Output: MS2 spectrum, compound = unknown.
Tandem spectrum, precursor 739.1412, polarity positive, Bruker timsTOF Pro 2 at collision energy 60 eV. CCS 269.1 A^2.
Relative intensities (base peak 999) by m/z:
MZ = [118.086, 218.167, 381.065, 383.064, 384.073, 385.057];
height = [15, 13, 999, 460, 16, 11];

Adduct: [2M+Na]+
Formula: C15H19ClN2O4S
Rdbe: 7
Smiles: C1COCCN1C(=O)C1CCCN1S(=O)(=O)c1ccc(Cl)cc1
Name: 4-[(2S)-1-(4-chlorobenzenesulfonyl)pyrrolidine-2-carbonyl]morpholine
